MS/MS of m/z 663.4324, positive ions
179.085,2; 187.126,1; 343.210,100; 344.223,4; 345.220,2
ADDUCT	[2M+Na]+
FORMULA	C17H28N4O2
RDBE	6
SMILES	CC(C)C(=O)NCCNC(=O)NC(CN(C)C)c1ccccc1
INSTRUMENT	Bruker timsTOF Pro 2
COLLISION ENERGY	20 eV
CCS	265.1
